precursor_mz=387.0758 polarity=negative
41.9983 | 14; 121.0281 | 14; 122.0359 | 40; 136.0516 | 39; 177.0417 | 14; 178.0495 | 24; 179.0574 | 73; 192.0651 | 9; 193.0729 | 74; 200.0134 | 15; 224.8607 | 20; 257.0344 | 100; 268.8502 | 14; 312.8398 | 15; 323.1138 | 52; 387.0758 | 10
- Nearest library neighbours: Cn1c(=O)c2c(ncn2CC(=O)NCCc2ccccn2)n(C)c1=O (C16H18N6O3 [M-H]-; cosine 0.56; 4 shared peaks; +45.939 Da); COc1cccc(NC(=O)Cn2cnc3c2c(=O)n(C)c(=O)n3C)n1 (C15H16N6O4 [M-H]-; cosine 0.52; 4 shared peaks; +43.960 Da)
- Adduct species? [M-H]-
- Elemental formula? C17H16N4O5S
- For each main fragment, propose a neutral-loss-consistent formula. 257.0344 C8H9N4O4S-, 193.0729 C8H9N4O2-, 179.0574 C7H7N4O2-
- Which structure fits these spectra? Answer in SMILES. O=c1n(C)c(=O)c2c(nc(S(C)(=O)=O)n2C)n1CC#Cc1cccc(O)c1
- Instrument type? Orbitrap ID-X, MSn scans merged into one pseudo-MS2
- CE: merged NCE 20/30/40/60
